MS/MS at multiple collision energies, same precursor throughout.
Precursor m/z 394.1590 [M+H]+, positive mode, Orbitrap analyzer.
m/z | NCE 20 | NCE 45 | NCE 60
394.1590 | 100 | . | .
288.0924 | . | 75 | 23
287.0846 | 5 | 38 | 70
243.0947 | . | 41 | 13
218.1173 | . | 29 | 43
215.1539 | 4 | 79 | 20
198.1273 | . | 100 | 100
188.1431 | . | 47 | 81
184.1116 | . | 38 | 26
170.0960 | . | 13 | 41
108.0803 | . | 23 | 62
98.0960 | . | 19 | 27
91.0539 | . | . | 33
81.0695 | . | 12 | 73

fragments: 288.0924 C15H16N2O2S+, 287.0846 C15H15N2O2S+, 243.0947 C14H15N2S+, 218.1173 C13H16NO2+, 215.1539 C14H19N2+, 108.0803 C7H10N+, 98.0960 C6H12N+, 91.0539 C7H7+
formula: C22H23N3O2S
smiles: Cc1cccc(NC2=NC(=S)N(c3cccc(C(=O)O)c3)C23CCCCC3)c1
